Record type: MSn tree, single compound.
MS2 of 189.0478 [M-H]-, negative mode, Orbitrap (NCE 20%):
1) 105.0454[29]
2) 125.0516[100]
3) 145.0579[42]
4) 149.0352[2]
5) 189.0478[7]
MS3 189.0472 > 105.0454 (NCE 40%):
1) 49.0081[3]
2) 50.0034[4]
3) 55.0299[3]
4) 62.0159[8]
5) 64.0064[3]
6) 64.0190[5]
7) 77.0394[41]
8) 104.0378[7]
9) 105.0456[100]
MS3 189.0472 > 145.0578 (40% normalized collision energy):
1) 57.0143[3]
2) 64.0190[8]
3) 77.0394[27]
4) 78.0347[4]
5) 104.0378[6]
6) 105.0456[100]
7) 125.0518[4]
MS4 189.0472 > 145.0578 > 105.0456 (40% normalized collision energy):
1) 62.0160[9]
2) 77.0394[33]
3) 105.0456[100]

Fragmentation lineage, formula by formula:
C7H7F2N2O2- -(CH2F2O2)-> C6H5N2-
C7H7F2N2O2- -(CO2)-> C6H7F2N2- -(F2H2)-> C6H5N2-
{"formula": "C7H8F2N2O2", "smiles": "Cc1cc(C(F)F)n(CC(=O)O)n1"}
